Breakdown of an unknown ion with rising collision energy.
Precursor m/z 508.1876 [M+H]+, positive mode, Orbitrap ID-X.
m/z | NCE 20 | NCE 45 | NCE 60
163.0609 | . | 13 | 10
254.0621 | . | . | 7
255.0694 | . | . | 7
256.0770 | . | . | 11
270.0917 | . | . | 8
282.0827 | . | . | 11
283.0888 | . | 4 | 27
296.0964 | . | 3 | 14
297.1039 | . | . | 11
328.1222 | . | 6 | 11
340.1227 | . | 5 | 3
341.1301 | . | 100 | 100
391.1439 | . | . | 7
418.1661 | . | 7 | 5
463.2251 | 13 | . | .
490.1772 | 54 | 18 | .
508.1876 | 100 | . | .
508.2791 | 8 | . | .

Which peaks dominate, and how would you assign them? 490.1772 C23H24N9O2S+; 328.1222 C16H18N5OS+; 296.0964 C15H14N5S+; 163.0609 C7H7N4O+. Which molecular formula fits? C23H25N9O3S. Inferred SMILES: c1(N2CCOCC2)nc(-c2ccc(NC)nc2)nc2cc(CN(C)c3ncc(C(=O)NO)cn3)sc12.
